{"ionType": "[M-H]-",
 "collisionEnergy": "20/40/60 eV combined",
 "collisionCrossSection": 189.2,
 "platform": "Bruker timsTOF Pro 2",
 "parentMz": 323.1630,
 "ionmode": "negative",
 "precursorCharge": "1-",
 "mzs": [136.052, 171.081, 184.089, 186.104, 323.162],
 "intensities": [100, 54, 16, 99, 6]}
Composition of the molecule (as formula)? C17H20N6O. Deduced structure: C(=O)(Nc1c(C)n[nH]c1C)Nc1cc(-c2ccccc2C)nn1C.
